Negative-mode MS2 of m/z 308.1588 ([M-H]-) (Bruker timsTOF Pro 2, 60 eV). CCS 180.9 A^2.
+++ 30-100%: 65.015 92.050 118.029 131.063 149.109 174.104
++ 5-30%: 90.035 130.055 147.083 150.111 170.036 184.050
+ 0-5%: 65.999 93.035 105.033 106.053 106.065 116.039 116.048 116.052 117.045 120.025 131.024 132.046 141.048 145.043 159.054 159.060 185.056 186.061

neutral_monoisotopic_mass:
309.1653
Formula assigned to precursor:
C16H20F2N3O-
Provide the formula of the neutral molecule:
C16H21F2N3O
Q: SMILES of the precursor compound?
O=C(c1cc(C2CCCCC2)n[nH]1)N1CC2CC2(C(F)F)C1
